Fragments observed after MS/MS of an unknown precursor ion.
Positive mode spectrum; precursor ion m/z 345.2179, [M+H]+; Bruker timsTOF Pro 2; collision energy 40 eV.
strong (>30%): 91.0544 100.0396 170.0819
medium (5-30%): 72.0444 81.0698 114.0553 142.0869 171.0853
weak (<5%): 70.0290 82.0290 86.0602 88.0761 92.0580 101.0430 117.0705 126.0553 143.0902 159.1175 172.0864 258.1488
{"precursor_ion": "C20H29N2O3+", "diagnostic_ions": "91.0544 = benzyl/tropylium", "formula": "C20H28N2O3", "smiles": "O=C(CCC(=O)N1CCOCC1)NC1CCCC1Cc1ccccc1"}
